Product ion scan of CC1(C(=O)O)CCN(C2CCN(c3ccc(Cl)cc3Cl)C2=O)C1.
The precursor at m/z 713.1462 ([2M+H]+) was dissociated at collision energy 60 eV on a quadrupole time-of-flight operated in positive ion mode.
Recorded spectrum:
mz	Int.
110.0976	347
156.0992	175
311.0719	1000
